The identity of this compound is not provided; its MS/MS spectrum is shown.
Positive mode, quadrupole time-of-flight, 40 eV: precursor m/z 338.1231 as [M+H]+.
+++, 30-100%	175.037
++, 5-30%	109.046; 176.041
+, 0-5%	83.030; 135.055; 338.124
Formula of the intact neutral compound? C15H14F3N5O
Please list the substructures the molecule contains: benzene ring; imidazole; pyrimidine; trifluoromethyl
Connectivity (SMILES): CCn1cnc2c(NCc3cccc(OC(F)(F)F)c3)ncnc21
